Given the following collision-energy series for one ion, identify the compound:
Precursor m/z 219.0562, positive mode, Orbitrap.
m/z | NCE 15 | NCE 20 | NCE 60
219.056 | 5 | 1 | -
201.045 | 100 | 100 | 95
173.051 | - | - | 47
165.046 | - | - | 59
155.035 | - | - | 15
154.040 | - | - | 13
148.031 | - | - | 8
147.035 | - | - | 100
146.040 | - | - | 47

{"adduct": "[M+H]+", "fragments": "201.045 C11H6FN2O+; 173.051 C10H6FN2+", "formula": "C11H7FN2O2", "smiles": "O=C(O)c1c(F)cccc1-c1ncccn1"}
